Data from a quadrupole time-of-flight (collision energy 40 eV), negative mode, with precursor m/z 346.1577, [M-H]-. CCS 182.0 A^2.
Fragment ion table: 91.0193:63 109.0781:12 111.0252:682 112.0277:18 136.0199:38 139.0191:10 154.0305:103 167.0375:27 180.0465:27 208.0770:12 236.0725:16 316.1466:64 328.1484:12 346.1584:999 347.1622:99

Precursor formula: C18H21FN3O3-
Assigned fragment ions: 316.1466 C17H19FN3O2-, 154.0305 C7H5FNO2-, 136.0199 C7H3FNO-, 111.0252 C6H4FO-, 91.0193 C6H3O-
So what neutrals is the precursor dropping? CH2O (formaldehyde) to 316.1466
Q: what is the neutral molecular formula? C18H22FN3O3
Compound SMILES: c1(C)nn(C)c(C)c1C1OCCC1CNC(=O)c1ccc(F)cc1O
